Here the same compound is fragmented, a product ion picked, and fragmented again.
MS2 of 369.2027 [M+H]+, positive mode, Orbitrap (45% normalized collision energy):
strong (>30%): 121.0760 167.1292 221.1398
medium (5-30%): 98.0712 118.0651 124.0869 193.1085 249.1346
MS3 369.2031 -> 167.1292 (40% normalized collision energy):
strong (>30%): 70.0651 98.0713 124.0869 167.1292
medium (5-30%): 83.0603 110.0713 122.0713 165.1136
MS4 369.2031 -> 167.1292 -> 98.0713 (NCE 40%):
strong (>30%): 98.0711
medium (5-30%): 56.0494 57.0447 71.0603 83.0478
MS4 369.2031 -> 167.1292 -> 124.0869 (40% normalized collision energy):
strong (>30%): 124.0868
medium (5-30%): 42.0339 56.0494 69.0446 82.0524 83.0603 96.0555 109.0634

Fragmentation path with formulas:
C19H25N6O2+ -(C11H10N2O2)-> C8H15N4+ -(C4H7N)-> C4H8N3+
C19H25N6O2+ -(C11H10N2O2)-> C8H15N4+ -(C2H5N)-> C6H10N3+
1. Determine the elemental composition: C19H24N6O2
2. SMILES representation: CN1C(=O)CC(C(=O)N2CCN(c3nccn3C)CC2)C1c1cccnc1
